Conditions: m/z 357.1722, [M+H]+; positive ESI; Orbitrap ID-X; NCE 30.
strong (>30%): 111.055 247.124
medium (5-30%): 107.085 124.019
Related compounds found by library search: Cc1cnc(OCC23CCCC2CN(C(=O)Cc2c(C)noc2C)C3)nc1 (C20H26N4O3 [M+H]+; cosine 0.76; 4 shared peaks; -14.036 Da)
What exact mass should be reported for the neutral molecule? 356.1649
Elemental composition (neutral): C19H21FN4O2
Inferred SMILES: Cc1cnc(OCC23CCCC2CN(C(=O)c2ccncc2F)C3)nc1
